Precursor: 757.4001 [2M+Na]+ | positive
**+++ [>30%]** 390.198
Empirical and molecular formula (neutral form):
C22H26FN3O
What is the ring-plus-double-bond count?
11
Which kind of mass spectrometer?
Bruker timsTOF Pro 2
Which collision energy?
20 eV
Collision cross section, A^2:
264.9
